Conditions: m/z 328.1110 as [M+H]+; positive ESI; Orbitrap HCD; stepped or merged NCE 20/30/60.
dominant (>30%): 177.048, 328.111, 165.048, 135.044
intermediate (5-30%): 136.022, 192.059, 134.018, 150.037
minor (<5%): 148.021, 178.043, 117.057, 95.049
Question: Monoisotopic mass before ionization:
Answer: 327.1041
Question: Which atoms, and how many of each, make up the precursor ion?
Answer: C17H18N3O2S+
Question: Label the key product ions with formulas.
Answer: 177.048 C9H9N2S+, 165.048 C8H9N2S+, 135.044 C8H7O2+
Question: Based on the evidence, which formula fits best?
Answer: C17H17N3O2S
Question: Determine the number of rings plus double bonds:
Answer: 11
Question: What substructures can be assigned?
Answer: amide; methoxy; benzene ring; thiophene; pyrazole
Question: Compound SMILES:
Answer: COc1ccccc1C(=O)NCc1cc(-c2cccs2)nn1C
